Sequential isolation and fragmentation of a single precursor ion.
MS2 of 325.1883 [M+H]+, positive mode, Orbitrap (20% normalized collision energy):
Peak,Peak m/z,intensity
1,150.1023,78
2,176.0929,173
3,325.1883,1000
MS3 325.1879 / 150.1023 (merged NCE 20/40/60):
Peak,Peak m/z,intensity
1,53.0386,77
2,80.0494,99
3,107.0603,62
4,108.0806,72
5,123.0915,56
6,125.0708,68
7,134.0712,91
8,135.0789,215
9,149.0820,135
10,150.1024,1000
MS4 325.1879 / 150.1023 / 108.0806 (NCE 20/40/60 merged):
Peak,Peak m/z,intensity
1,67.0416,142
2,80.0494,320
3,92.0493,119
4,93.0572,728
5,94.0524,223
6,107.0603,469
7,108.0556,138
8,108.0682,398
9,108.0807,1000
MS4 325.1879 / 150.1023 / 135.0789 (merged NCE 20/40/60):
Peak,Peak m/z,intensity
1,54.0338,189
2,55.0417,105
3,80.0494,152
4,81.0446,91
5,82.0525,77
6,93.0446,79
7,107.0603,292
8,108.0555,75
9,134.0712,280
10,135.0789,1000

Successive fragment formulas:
C16H21N8+, minus C8H9N5 gives C8H12N3+, minus CH2N2 gives C7H10N+
C16H21N8+, minus C8H9N5 gives C8H12N3+, minus CH3 gives C7H9N3+
- Molecular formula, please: C16H20N8
- Top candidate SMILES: CCc1cnc(N2CCN(c3ncnc4c3ncn4C)CC2)nc1
- Name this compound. 6-[4-(5-ethylpyrimidin-2-yl)piperazin-1-yl]-9-methyl-9H-purine
